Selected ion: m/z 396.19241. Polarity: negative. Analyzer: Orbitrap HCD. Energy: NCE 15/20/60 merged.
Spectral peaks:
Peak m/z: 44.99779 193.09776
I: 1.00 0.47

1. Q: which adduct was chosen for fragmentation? [M+HCOO]-
2. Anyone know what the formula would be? C21H25N3O2
3. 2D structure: Cc1cccc2c(CCN3C(=O)C4CC5CCCCC5N4C3=O)c[nH]c12
